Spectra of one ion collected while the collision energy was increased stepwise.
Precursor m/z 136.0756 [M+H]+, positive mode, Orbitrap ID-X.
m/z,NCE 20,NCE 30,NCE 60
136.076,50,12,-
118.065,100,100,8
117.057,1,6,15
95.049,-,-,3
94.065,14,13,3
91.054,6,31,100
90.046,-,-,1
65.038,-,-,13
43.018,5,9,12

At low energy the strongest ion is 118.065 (C8H8N+), but at high energy 91.054 (C7H7+) outgrows it.
1. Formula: C8H9NO
2. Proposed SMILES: CC(=O)c1ccccc1N
3. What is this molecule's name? 2'-Aminoacetophenone
4. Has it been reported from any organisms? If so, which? Vitis vinifera, Castanopsis cuspidata
